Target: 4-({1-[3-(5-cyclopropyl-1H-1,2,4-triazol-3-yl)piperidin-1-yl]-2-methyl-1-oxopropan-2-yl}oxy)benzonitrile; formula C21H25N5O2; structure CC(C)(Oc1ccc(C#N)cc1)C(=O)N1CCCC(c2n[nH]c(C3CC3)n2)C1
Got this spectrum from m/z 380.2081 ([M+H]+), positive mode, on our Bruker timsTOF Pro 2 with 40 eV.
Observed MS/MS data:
strong (above 30% of base peak):
191.130 [C10H15N4+] 233.177 [C13H21N4+] 261.172 [C14H21N4O+]
medium (5-30%):
136.088 [C7H10N3+] 160.077 [C10H10NO+] 162.103 [C9H12N3+] 176.119 [C10H14N3+] 193.146 [C10H17N4+] 205.146 [C11H17N4+]
weak (below 5%):
120.045 [C7H6NO+] 164.119 [C9H14N3+]
Collision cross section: 190.6
